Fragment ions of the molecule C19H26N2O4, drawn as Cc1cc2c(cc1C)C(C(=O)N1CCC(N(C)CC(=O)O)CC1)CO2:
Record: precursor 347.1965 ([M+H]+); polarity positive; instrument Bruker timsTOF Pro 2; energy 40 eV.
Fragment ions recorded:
147.081 [100] | 119.086 [31] | 84.081 [23] | 159.080 [3]
